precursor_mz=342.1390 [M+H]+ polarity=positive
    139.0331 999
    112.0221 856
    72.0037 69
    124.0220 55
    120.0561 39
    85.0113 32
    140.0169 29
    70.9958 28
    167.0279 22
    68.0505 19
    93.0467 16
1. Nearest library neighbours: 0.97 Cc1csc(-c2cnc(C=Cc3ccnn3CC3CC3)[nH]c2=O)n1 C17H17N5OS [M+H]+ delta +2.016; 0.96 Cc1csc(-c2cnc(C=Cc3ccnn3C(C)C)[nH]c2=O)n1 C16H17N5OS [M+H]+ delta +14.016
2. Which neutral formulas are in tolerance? C9H21ClFN9S (+1.2 ppm), C14H20FN5O2S (-1.3 ppm), C17H19N5OS (+2.0 ppm), C10H20FN5O7 (-8.7 ppm), C10H24N5O4PS (+9.0 ppm); 54 CHNOPSFCl formulas within 10 ppm
3. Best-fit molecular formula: C17H19N5OS
4. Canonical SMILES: Cc1csc(-c2cnc(C=Cc3ccnn3CC(C)C)[nH]c2=O)n1
5. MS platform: Bruker timsTOF Pro 2
6. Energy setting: 60 eV
7. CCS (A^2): 188.8
